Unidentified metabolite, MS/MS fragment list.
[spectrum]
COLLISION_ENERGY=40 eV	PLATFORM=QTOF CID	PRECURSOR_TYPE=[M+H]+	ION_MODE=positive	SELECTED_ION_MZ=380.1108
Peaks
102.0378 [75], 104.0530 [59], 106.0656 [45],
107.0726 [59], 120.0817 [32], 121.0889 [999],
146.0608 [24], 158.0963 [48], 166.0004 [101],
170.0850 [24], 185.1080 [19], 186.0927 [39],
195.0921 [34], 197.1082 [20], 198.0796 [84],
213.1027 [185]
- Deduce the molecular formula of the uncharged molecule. C17H21N3O3S2
- What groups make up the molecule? amide, sulfonamide, thioether, benzene ring
- Candidate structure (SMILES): Cc1cccc(NC(=O)c2cc(S(=O)(=O)N3CCSCC3)c[nH]2)c1C
